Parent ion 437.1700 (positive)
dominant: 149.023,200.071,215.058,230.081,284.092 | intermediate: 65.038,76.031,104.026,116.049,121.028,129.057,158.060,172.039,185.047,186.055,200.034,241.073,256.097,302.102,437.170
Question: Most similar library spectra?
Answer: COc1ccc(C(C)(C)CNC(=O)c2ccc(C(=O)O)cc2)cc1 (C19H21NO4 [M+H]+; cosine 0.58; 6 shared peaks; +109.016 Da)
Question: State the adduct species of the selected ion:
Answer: [M+H]+
Question: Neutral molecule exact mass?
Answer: 436.1634
Question: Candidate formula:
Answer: C24H24N2O6
Question: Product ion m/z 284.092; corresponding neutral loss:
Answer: C8H11NO2
Question: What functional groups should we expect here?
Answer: amide, methoxy, benzene ring
Question: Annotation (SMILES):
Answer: c1cc(OC)cc(OC)c1NC(=O)c1cccc(C(=O)Nc2ccc(OC)cc2OC)c1
Question: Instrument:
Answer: Orbitrap ID-X, MSn scans merged into one pseudo-MS2
Question: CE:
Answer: NCE 20/30/40/60 merged
